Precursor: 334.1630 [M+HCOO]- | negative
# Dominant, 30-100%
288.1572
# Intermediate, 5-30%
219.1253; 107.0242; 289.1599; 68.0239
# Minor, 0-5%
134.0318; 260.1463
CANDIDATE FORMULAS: C13H19N7O (-1.1 ppm), C8H19F4N7 (+3.4 ppm), C15H25F2NS (-9.6 ppm); 14 CHNOPSFCl formulas within 10 ppm
FORMULA: C13H19N7O
FRAGMENTS: 288.1572 C13H18N7O-; 219.1253 C11H15N4O-; 107.0242 C5H3N2O-; 68.0239 C2H2N3-
RDBE: 8
SMILES: CN(C)C1CN(C(=O)Cc2ncc[nH]2)CC1n1ccnn1
INSTRUMENT: Bruker timsTOF Pro 2
COLLISION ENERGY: stepped 20/40/60 eV
CCS: 258.6
